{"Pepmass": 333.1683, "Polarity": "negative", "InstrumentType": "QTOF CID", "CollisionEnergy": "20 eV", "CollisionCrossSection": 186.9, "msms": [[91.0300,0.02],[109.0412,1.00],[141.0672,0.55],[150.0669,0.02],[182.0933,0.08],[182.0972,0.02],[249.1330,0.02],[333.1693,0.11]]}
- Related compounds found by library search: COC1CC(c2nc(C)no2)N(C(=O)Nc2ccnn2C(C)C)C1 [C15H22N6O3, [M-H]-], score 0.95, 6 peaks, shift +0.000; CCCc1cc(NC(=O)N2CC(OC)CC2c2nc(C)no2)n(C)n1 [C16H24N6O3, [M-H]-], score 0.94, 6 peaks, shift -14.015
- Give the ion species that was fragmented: [M-H]-
- Formulas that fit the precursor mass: C15H22N6O3 (+0.7 ppm), C12H26ClF3N4O (+2.6 ppm), C15H25ClF2N4 (+6.0 ppm), C17H31ClO2S (+6.7 ppm), C15H22F4N4 (-7.4 ppm); 32 CHNOPSFCl formulas within 10 ppm
- From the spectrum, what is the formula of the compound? C15H22N6O3
- Report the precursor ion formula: C15H21N6O3-
- Anyone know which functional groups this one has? methoxy; urea; pyrrolidine; pyrazole
- Connectivity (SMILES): CCc1cc(NC(=O)N2CC(OC)CC2c2nc(C)no2)n(C)n1
